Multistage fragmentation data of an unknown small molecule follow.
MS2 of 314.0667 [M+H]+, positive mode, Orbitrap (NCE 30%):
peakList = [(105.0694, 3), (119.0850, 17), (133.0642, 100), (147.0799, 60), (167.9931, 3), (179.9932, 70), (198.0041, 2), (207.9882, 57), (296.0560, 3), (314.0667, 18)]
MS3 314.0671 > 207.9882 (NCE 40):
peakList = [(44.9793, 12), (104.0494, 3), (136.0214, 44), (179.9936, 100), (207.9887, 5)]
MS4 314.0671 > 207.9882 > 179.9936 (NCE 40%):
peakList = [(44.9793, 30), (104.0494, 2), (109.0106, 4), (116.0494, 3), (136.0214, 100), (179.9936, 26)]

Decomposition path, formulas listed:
C17H16NOS2+ -(C8H10)-> C9H6NOS2+ -(CO)-> C8H6NS2+
- What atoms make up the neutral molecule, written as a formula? C17H15NOS2
- SMILES: Cc1ccc(C(=O)CSc2nc3ccccc3s2)c(C)c1
